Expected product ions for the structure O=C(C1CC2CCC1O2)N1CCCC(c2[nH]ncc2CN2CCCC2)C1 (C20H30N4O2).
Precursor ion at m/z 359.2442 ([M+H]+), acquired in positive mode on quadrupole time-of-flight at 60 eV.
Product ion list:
72.081[8] C4H10N+
77.039[5] C6H5+
79.055[11] C6H7+
81.034[7] C5H5O+
95.061[4] C5H7N2+
109.076[4] C6H9N2+
121.077[3] C7H9N2+
135.092[13] C8H11N2+
136.088[6] C7H10N3+
147.092[7] C9H11N2+
164.119[100] C9H14N3+
CCS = 179.4
